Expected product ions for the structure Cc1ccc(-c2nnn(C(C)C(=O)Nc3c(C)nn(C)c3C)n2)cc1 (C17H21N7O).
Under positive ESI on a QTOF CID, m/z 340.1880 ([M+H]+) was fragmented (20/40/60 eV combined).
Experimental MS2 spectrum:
{"peak_list": [[312.1826, 999], [152.0825, 979, "C7H10N3O+"], [118.0656, 178], [83.0605, 106], [124.0874, 100, "C6H10N3+"], [161.1081, 93], [110.0828, 79, "C6H10N2+"], [109.0763, 78, "C6H9N2+"]]}
Ion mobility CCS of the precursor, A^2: 191.2
